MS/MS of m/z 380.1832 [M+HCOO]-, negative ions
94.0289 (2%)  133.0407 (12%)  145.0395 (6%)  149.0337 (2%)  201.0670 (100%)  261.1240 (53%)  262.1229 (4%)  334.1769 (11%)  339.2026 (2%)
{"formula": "C17H25N3O4", "precursor_ion": "C18H26N3O6-", "fragments": "334.1769 C17H24N3O4-; 261.1240 C14H17N2O3-; 201.0670 C11H9N2O2-; 145.0395 C8H5N2O-; 133.0407 C7H5N2O-", "name": "2-{3-hydroxy-1-[2-(propan-2-yloxy)pyridine-3-carbonyl]piperidin-3-yl}-N-methylacetamide", "smiles": "CNC(=O)CC1(O)CCCN(C(=O)c2cccnc2OC(C)C)C1", "instrument": "Bruker timsTOF Pro 2", "collision_energy": "20/40/60 eV combined", "ccs": "187.7"}
